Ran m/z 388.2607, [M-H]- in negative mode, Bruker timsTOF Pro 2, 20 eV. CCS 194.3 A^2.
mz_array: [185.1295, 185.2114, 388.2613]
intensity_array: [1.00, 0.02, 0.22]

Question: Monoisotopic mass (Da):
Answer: 389.2678
Question: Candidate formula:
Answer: C22H35N3O3
Question: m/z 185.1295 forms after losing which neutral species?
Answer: C13H17NO
Question: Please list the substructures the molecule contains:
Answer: carboxylic acid; tertiary amine; urea; benzene ring
Question: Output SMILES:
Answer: Cc1ccccc1C(NC(=O)N1CCCC(N(C)CC(=O)O)CC1)C(C)(C)C
